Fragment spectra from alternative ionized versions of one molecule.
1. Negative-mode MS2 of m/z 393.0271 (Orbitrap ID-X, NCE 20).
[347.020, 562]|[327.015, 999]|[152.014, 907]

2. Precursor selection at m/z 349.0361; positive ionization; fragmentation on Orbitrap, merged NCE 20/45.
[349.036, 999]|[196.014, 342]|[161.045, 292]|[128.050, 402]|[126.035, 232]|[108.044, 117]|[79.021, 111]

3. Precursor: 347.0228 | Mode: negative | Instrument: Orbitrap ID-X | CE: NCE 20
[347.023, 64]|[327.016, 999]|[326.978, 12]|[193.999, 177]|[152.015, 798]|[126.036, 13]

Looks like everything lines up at 348.0289 from 393.0271 as [M+HCOO]-; 348.0288 from 349.0361 as [M+H]+; 348.0301 from 347.0228 as [M-H]- neutral.
{"formula": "C14H9ClF4N2O2", "fragments": "from the [M-H]- precursor, 327.016 C14H7ClF3N2O2-, 193.999 C7H4ClF3N-, 152.015 C7H3FNO2-", "smiles": "O=C(Nc1ccc(Cl)c(C(F)(F)F)c1)Nc1ccc(O)cc1F"}
